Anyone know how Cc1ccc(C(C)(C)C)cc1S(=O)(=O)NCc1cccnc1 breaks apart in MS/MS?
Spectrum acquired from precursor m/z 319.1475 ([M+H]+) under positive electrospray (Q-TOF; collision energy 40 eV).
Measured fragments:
79.042 ... 0.405 | 92.050 ... 0.130 | 93.057 ... 0.044 | 107.061 ... 1.000 | 108.068 ... 0.455 | 147.118 ... 0.077 | 263.086 ... 0.120 | 303.118 ... 0.114 | 304.124 ... 0.062 | 319.148 ... 0.487
Ion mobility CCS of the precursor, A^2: 184.3
